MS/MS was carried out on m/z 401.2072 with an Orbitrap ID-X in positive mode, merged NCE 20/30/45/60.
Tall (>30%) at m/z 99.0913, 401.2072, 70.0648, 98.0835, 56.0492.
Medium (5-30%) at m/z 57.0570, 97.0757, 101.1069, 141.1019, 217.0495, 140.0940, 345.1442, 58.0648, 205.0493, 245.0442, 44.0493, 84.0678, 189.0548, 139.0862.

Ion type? [M+H]+. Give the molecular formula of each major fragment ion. 141.1019 C7H13N2O+, 101.1069 C5H13N2+, 99.0913 C5H11N2+, 98.0835 C5H10N2+, 97.0757 C5H9N2+, 70.0648 C4H8N+, 57.0570 C3H7N+, 56.0492 C3H6N+. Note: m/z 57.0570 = C3H7N+. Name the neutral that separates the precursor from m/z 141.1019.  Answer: C15H16O4. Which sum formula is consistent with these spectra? C22H28N2O5. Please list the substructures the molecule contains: amide, tertiary amine, benzene ring, piperazine. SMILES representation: CN1CCN(C(=O)COc2cc3c(c4oc(=O)cc(C)c24)CCC(C)(C)O3)CC1.
